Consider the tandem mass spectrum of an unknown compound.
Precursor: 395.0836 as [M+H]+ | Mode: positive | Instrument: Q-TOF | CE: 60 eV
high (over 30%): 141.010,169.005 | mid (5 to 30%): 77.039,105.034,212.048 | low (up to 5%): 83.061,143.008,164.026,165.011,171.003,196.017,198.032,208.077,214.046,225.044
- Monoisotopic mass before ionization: 394.0754
- Which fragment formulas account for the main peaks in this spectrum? 212.048 C10H11ClNO2+; 169.005 C8H6ClO2+; 141.010 C7H6ClO+; 105.034 C7H5O+; 83.061 C4H7N2+; 77.039 C6H5+
- m/z 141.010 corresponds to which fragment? C7H6ClO+
- Precursor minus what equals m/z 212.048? C8H9NO2S
- Signature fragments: 105.034 = benzoyl; 77.039 = phenyl
- What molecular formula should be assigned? C18H19ClN2O4S
- In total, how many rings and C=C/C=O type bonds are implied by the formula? 10
- Structure, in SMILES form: O=C(O)c1ccc(CN2CCN(S(=O)(=O)c3ccccc3)CC2)cc1Cl
